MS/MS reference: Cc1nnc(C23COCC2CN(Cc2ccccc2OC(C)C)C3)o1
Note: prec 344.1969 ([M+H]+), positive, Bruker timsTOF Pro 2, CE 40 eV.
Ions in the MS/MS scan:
productMz: [77.040, 79.055, 91.055, 107.050, 121.065, 149.097]
ab: [57, 45, 28, 999, 36, 105]
Ion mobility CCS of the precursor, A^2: 180.4
